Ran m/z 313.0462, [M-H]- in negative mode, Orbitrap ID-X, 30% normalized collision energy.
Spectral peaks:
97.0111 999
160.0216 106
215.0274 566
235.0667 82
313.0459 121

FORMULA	C16H14N2OS2
FRAGMENTS	215.0274 C11H7N2OS-, 160.0216 C9H6NS-, 97.0111 C5H5S-
SMILES	Cc1ccc(C(=O)NCc2cncc(-c3cccs3)c2)s1
